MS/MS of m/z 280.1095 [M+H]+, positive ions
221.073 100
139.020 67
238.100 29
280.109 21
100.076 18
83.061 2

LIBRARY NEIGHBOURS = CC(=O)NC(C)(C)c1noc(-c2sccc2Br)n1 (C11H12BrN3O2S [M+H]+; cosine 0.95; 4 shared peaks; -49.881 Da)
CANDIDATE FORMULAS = C13H14FN3O3 (+1.1 ppm), C7H16F3N3O5 (-7.1 ppm), C11H13F4N3O (+9.8 ppm); 26 CHNOPSFCl formulas within 10 ppm
FORMULA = C13H14FN3O3
FRAGMENTS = 238.100 C11H13FN3O2+, 221.073 C11H10FN2O2+, 100.076 C5H10NO+
NEUTRAL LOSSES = C2H2O (ketene) to 238.100
RDBE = 8
SMILES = CC(=O)NC(C)(C)c1noc(-c2ccc(O)cc2F)n1
NAME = N-{2-[5-(2-fluoro-4-hydroxyphenyl)-1,2,4-oxadiazol-3-yl]propan-2-yl}acetamide
INSTRUMENT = Bruker timsTOF Pro 2
COLLISION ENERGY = 20 eV
CCS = 160.2
